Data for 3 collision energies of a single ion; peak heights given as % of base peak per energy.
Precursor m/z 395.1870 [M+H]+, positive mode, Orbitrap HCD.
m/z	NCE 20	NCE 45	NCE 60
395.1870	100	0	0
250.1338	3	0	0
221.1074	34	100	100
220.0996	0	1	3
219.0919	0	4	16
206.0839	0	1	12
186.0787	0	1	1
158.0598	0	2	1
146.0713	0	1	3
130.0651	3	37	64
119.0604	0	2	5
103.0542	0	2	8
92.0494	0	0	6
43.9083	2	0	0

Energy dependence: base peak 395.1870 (C25H23N4O+) at low CE -> 221.1074 (C15H13N2+) at high CE.
Formula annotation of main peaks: 221.1074 C15H13N2+; 219.0919 C15H11N2+; 130.0651 C9H8N+. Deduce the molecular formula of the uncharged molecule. C25H22N4O. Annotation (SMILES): O=C(Cn1ccc2ccccc21)NC(Cc1ccccc1)c1nc2ccccc2[nH]1.
